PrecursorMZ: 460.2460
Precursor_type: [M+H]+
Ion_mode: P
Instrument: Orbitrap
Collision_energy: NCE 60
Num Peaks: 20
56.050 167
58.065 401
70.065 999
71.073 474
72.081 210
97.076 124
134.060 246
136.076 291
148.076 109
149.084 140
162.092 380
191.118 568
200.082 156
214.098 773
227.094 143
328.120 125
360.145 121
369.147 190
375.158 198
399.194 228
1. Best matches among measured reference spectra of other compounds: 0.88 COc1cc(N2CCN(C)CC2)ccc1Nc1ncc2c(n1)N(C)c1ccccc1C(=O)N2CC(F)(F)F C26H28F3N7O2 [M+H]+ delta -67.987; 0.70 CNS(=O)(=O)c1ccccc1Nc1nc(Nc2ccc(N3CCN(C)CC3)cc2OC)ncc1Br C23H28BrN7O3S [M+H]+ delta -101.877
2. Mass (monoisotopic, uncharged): 459.2383
3. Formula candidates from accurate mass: C14H34FN9O5S (-0.1 ppm), C25H29N7O2 (+1.0 ppm), C19H39FNO8P (-2.2 ppm), C21H37N3O6S (-3.4 ppm); 60 CHNOPSFCl formulas within 5 ppm
4. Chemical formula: C25H29N7O2
5. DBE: 15
6. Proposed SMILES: COc1cc(N2CCN(C)CC2)ccc1Nc1ncc2c(n1)N(C)c1ccccc1C(=O)N2C
7. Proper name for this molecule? ERK5-IN-1
